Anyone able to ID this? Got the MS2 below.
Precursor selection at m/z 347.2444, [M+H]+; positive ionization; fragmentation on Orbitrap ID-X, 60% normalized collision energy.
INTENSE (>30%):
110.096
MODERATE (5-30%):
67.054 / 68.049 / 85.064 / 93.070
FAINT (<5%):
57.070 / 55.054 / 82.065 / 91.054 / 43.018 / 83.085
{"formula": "C19H30N4O2", "smiles": "O=C(C1CCOCC1)N1C2CCC1CC(n1cc(C(C)(C)C)nn1)C2"}
